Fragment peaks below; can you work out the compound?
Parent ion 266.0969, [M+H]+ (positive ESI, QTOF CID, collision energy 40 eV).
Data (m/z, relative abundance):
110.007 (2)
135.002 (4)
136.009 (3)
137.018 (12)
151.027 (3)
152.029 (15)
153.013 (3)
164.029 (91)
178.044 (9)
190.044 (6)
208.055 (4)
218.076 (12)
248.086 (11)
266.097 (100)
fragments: 248.086 C12H14N3OS+; 218.076 C11H12N3S+; 190.044 C9H8N3S+; 178.044 C8H8N3S+; 164.029 C7H6N3S+; 152.029 C6H6N3S+; 137.018 C6H5N2S+; 135.002 C6H3N2S+
neutral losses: H2O (water) to 248.086; C4H8O2 (C4H8O2) to 178.044
formula: C12H15N3O2S
groups: alcohol, aniline nitrogen, piperidine, thiophene, pyrimidine
smiles: OCC1CN(c2ncnc3sccc23)CCC1O
